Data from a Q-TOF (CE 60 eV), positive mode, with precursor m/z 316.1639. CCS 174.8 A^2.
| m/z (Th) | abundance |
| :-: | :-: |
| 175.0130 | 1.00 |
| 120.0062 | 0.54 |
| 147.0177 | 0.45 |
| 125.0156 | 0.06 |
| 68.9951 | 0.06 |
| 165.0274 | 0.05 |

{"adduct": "[M+H]+", "formula": "C15H20F3N3O", "groups": "amide; piperidine; pyrimidine; trifluoromethyl", "smiles": "CC(C)(C)C1CCCN(C(=O)c2cnc(C(F)(F)F)nc2)C1"}
